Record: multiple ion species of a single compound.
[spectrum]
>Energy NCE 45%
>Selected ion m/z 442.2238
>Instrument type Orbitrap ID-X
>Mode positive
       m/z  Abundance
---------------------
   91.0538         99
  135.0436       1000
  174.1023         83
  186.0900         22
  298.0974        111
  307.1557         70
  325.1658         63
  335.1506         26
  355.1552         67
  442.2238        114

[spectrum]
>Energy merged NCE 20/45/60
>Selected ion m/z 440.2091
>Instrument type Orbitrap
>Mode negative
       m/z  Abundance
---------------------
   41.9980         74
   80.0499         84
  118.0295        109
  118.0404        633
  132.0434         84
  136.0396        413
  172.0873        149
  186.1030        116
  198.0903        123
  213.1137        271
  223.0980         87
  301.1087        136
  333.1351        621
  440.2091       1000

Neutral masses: 441.2165 from 442.2238 as [M+H]+; 441.2164 from 440.2091 as [M-H]-.
State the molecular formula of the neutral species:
C26H27N5O2
Fragment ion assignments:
from the [M-H]- precursor, 333.1351 C19H17N4O2-; 213.1137 C12H13N4-; 172.0873 C10H10N3-; 136.0396 C7H6NO2-; 118.0404 C6H4N3-
Class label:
Piperidines
SMILES:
COc1ccccc1C(=O)N1CCCC2(C1)Nc1cccnc1N=C2NCc1ccccc1
